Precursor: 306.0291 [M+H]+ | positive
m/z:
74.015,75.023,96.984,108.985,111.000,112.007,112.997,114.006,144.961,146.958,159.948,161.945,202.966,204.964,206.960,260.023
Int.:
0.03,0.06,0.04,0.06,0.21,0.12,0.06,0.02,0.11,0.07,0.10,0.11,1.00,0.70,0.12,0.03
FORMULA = C12H13Cl2NO4
FRAGMENTS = 202.966 C8H5Cl2O2+, 159.948 C6H2Cl2O+, 144.961 C6H3Cl2+, 112.007 C6H5Cl+, 111.000 C6H4Cl+
SMILES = COc1c(Cl)cc(C(=O)NC(C)(C)C(=O)O)cc1Cl
NAME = 2-[(3,5-dichloro-4-methoxyphenyl)formamido]-2-methylpropanoic acid
INSTRUMENT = Bruker timsTOF Pro 2
COLLISION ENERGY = 20/40/60 eV combined
CCS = 166.7
